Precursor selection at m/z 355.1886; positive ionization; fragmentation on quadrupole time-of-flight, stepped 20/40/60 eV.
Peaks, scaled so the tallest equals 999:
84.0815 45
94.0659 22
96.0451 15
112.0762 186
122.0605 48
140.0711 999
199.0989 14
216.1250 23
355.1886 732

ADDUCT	[M+H]+
NEUTRAL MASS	354.1804
FORMULA	C18H22N6O2
SMILES	Cc1nc(C#N)cc(N2CC3CC2CN3C(=O)CC2CCN(C)C2=O)n1
